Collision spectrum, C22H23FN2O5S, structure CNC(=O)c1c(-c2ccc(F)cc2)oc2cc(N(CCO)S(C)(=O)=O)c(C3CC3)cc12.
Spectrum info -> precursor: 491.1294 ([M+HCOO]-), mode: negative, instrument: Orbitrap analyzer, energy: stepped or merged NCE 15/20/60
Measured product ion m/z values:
m/z, rel. int. (%), label
44.998, 29, 
57.975, 2, CNS-
94.980, 2, 
209.058, 3, 
243.045, 4, 
249.059, 3, 
250.067, 4, 
251.084, 3, 
264.082, 24, 
267.081, 3, 
278.098, 13, 
280.113, 8, 
294.092, 9, 
310.124, 17, 
312.102, 29, 
324.103, 34, 
367.145, 21, C21H20FN2O3-
388.101, 45, 
445.123, 100, C22H22FN2O5S-
491.128, 3, 
